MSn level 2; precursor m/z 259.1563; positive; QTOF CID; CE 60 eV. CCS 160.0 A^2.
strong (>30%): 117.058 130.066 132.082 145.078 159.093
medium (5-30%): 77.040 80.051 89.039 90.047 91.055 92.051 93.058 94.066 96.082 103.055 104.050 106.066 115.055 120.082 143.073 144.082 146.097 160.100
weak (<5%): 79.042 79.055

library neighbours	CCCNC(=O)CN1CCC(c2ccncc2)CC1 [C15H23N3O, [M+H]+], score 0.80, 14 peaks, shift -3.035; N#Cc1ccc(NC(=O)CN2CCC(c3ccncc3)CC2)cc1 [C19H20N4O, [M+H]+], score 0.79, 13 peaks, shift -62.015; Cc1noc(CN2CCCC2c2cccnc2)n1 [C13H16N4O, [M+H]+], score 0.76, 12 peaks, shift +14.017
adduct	[M+H]+
candidate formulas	C11H19FN4O2 (-0.7 ppm), C12H23N2O2P (-2.7 ppm), C13H23ClN2O (-3.4 ppm), C14H18N4O (+3.7 ppm), C11H22N4OS (-9.3 ppm); 11 CHNOPSFCl formulas within 10 ppm
formula	C14H18N4O
fragments	160.100 C10H12N2+, 159.093 C10H11N2+, 145.078 C9H9N2+, 132.082 C9H10N+, 130.066 C9H8N+, 117.058 C8H7N+, 104.050 C7H6N+, 80.051 C5H6N+
smiles	Cc1nnc(CN2CCC(c3ccncc3)CC2)o1
